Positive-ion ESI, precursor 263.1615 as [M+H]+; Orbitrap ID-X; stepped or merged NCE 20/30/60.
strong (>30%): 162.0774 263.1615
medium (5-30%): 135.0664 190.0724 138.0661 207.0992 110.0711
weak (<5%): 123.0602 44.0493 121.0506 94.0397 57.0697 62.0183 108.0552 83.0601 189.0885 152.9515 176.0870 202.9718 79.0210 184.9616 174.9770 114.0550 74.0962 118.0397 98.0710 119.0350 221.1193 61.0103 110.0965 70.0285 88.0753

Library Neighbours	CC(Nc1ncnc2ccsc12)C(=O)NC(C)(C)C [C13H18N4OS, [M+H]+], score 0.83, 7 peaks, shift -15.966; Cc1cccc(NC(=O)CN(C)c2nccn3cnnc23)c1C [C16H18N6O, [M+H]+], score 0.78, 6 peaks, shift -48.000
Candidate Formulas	C12H18N6O (+0.1 ppm), C14H21F3O (-0.9 ppm), C17H20F2 (+3.5 ppm); 5 CHNOPSFCl formulas within 5 ppm
Formula	C12H18N6O
Precursor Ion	C12H19N6O+
Smiles	CC(Nc1ncnc2nc[nH]c12)C(=O)NC(C)(C)C
